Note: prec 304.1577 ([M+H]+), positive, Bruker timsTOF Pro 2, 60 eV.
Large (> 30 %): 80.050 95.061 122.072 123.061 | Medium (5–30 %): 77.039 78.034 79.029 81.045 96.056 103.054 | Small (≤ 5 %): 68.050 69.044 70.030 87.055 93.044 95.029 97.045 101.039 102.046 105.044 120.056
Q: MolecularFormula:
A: C15H18FN5O
Q: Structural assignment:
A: Cc1ccc(CNC(=O)NCCNc2ncccn2)cc1F
